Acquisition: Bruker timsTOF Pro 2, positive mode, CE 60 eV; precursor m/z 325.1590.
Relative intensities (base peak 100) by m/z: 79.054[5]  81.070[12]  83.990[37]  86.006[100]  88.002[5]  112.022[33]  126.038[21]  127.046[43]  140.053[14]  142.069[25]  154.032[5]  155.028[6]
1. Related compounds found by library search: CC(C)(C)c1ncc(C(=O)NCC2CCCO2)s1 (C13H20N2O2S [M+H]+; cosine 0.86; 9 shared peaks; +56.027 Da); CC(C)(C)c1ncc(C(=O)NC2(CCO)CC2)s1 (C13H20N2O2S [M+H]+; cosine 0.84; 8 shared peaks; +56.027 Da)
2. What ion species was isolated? [M+H]+
3. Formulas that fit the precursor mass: C24H20O (+1.0 ppm), C16H24N2O3S (+3.0 ppm), C15H26ClFO4 (+4.2 ppm), C13H28N2O3S2 (-7.4 ppm), C18H25ClO3 (+7.7 ppm); 39 CHNOPSFCl formulas within 10 ppm
4. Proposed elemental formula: C16H24N2O3S
5. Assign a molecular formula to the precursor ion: C16H25N2O3S+
6. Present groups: ester; amide; methoxy; thiazole
7. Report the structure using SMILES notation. COC(=O)C1(NC(=O)c2cnc(C(C)(C)C)s2)CCCCC1
8. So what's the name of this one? methyl 1-(2-tert-butyl-1,3-thiazole-5-amido)cyclohexane-1-carboxylate
